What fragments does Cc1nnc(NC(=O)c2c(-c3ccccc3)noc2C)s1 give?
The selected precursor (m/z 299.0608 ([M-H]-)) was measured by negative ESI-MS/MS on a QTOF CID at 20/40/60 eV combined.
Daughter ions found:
79.030:3 114.014:16 115.044:3 116.051:5 128.050:2 154.992:5 158.062:30 184.045:17 226.063:57 299.061:100
